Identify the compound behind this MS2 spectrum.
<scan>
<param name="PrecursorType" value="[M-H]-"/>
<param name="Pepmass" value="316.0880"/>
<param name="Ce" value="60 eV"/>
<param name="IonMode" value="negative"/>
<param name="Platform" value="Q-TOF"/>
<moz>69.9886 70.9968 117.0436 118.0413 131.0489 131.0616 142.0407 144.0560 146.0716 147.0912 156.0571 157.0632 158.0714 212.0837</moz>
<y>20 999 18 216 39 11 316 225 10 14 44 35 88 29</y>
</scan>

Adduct [M-H]- -> M = 316.0880 + 1.0073 = 317.0953 Da
56 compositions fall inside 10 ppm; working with C14H15N5O2S (+2.0 ppm; RDBE 10).
Annotated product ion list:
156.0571 C9H6N3-, loss of C5H8N2O2S
118.0413 C6H4N3-, loss of C8H10N2O2S
Conclusion: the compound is Cc1nnsc1C(=O)N1CC(C)(C)C(=O)Nc2ccncc21, formula C14H15N5O2S.
